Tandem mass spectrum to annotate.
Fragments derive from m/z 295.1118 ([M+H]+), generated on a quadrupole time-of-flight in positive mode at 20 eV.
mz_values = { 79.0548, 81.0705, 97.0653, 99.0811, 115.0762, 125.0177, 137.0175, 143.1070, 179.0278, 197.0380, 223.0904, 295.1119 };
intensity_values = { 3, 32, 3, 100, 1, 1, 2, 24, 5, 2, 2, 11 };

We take [M+H]+, so the intact neutral weighs 295.1118 - 1.0073 = 294.1045 Da.
Neutral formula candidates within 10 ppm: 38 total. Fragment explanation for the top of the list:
C14H18N2O3S +2.4 ppm, 21%
C13H20ClFO4 +3.8 ppm, 20%
C10H17F2N4O2P -4.1 ppm, 17%
C12H20FO5P +4.4 ppm, 17%
C8H19N6O2PS +5.9 ppm, 21%
Tied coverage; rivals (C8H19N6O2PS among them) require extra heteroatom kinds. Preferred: C14H18N2O3S, +2.4 ppm, RDBE 7.
Can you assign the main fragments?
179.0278 C8H7N2OS+, loss of C6H12O2
143.1070 C8H15O2+, loss of C6H4N2OS
99.0811 C6H11O+, loss of C8H8N2O2S
81.0705 C6H9+, loss of C8H10N2O3S
Fragmentation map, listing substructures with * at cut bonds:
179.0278 *C(C)c1nc(-c2ccsc2)no1
143.1070 *C(C)OCC1CCCCO1
99.0811 *CC1CCCCO1
Formula C14H18N2O3S - structure CC(OCC1CCCCO1)c1nc(-c2ccsc2)no1.
